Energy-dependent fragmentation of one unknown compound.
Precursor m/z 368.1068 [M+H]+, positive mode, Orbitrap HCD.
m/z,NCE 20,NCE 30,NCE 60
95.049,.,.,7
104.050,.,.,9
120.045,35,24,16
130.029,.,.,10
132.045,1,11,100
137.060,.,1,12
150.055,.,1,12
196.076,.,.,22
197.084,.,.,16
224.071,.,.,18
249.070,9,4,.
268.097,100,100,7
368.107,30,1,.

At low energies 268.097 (C16H14NO3+) dominates the spectrum; 132.045 (C8H6NO+) does so at high energies.
Give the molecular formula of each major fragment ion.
268.097 C16H14NO3+; 224.071 C14H10NO2+; 197.084 C13H11NO+; 196.076 C13H10NO+; 150.055 C8H8NO2+; 137.060 C8H9O2+; 132.045 C8H6NO+; 130.029 C8H4NO+
Which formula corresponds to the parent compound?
C19H17N3O3S
Q: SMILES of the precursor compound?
COc1cccc(C=Nc2ccccc2C(=O)Nc2nccs2)c1OC
